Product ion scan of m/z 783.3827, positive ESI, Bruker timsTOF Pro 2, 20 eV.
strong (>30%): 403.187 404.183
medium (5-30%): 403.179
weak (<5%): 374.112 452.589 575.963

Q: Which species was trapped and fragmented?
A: [2M+Na]+
Q: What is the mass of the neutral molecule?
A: 380.1961
Q: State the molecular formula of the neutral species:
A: C20H24N6O2
